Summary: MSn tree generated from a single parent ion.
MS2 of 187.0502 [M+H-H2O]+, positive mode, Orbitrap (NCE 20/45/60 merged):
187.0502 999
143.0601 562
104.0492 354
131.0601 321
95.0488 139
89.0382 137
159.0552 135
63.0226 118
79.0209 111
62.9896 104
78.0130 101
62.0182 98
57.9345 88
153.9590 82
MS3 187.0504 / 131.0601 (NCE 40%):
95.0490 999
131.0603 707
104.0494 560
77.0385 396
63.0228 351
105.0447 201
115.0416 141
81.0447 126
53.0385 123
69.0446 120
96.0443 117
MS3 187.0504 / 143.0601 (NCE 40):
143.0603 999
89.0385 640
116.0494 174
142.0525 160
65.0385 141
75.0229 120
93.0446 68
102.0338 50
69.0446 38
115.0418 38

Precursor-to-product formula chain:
C10H7N2O2+, minus C2O2 gives C8H7N2+
C10H7N2O2+, minus CO2 gives C9H7N2+
formula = C10H8N2O3
smiles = O=C(O)c1cc(-n2ccnc2)ccc1O
